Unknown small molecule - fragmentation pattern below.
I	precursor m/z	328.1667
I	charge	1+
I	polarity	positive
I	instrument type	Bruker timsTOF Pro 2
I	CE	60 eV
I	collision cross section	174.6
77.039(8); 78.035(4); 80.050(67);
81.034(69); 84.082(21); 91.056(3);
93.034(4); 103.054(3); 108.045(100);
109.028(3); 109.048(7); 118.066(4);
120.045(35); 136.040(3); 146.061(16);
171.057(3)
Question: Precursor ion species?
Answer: [M+H]+
Question: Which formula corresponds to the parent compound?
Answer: C18H21N3O3
Question: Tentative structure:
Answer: CN(C)CC1CN(C(=O)c2ocnc2C2CC2)c2ccccc2O1
